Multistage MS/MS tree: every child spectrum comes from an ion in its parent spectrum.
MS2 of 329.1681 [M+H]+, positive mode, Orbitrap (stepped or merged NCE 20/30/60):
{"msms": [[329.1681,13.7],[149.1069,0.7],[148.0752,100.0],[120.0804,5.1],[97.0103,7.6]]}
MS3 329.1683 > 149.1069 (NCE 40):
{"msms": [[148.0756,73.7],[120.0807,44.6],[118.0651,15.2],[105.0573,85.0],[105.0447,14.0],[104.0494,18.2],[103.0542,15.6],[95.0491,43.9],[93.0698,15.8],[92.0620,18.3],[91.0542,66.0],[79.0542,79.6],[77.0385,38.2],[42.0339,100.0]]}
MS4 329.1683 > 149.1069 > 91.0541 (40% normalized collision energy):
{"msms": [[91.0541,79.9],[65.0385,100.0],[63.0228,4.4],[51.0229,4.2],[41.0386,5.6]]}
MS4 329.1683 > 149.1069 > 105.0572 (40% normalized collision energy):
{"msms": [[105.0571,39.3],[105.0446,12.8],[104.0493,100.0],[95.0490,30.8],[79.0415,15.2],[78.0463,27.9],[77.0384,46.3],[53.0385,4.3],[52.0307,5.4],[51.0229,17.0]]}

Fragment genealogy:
C19H25N2OS+ -(C10H12OS)-> C9H13N2+ -(C2H6N2)-> C7H7+
C19H25N2OS+ -(C10H12OS)-> C9H13N2+ -(C2H6N)-> C7H7N+
Which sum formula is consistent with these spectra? C19H24N2OS. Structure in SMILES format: C(NC(=O)c1ccc(N(C)C)cc1)C1(c2cccs2)CCCC1.
